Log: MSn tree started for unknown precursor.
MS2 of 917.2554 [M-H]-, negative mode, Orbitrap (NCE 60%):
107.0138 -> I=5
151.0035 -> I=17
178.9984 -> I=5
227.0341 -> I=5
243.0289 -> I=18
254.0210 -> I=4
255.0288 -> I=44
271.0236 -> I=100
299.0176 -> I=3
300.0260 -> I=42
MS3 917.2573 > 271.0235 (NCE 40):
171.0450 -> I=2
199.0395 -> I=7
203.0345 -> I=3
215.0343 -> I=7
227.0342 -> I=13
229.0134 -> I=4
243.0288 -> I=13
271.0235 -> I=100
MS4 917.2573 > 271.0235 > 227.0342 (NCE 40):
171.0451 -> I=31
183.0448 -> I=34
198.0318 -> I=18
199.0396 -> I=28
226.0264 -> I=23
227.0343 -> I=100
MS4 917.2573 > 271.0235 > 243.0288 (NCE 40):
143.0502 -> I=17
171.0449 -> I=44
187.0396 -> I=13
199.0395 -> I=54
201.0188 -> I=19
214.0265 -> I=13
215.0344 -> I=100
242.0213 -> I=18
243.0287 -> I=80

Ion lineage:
C39H49O25- -(C25H42O19)-> C14H7O6- -(CO2)-> C13H7O4-
C39H49O25- -(C25H42O19)-> C14H7O6- -(CO)-> C13H7O5-
1. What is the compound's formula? C39H50O25
2. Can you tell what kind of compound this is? Phenylpropanoids and polyketides > Flavonoids > Flavonoid glycosides
3. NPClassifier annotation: Shikimates and Phenylpropanoids; Flavonoids; Flavonols
4. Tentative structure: CC1OC(OCC2OC(Oc3c(-c4ccc(O)c(O)c4)oc4cc(O)cc(O)c4c3=O)C(OC3OC(C)C(O)C(OC4OC(CO)C(O)C(O)C4O)C3O)C(O)C2O)C(O)C(O)C1O
